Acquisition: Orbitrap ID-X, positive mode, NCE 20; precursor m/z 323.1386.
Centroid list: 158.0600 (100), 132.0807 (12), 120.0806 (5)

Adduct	[M+H]+
Formula	C19H18N2O3
Class	Organic acids and derivatives / Carboxylic acids and derivatives
Smiles	Cn1c(C(=O)NC(Cc2ccccc2)C(=O)O)cc2ccccc21
Name	EiM08-36801
